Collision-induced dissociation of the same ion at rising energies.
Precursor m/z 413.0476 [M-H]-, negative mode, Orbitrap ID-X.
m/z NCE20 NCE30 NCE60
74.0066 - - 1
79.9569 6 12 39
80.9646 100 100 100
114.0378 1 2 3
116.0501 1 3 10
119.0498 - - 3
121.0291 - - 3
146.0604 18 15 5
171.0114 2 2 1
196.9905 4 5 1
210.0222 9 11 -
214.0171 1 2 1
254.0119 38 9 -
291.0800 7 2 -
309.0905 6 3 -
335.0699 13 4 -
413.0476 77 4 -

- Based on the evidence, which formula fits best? C16H18N2O7S2
- Which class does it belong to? Amino acids, peptides, and analogues
- Identify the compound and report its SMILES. CC1(C)SC2C(NC(=O)C(c3ccccc3)S(=O)(=O)O)C(=O)N2C1C(=O)O
- Common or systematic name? Sulbenicillin
